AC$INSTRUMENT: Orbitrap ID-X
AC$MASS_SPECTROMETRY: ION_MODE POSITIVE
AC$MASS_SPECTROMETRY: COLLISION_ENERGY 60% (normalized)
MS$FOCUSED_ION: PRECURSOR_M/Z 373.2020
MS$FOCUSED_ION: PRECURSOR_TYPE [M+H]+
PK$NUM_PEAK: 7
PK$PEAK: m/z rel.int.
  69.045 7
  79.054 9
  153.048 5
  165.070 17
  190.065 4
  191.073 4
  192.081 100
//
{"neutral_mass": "372.1950", "precursor_ion": "C23H25N4O+", "fragments": "192.081 C14H10N+; 191.073 C14H9N+; 165.070 C13H9+; 79.054 C6H7+; 69.045 C3H5N2+", "formula": "C23H24N4O", "rdbe": "14", "groups": "alcohol; secondary amine; nitrile; benzene ring; pyrazole", "smiles": "N#Cc1ccccc1-c1ccc(CNC2CC(Cn3cccn3)CC2O)cc1"}
